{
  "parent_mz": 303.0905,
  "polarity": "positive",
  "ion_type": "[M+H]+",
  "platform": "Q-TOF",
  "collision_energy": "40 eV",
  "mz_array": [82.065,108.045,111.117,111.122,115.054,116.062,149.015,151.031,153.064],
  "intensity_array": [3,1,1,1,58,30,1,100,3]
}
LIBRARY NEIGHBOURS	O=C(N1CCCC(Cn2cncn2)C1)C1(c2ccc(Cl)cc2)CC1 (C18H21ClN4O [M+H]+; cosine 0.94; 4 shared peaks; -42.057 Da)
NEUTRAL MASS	302.0822
FORMULA	C16H15ClN2O2
FRAGMENTS	153.064 C7H9N2O2+; 151.031 C9H8Cl+; 116.062 C9H8+; 115.054 C9H7+; 82.065 C5H8N+
GROUPS	amide, benzene ring, aryl chloride
SMILES	O=C(NC1CCc2cc(Cl)ccc21)c1cc(C2CC2)no1
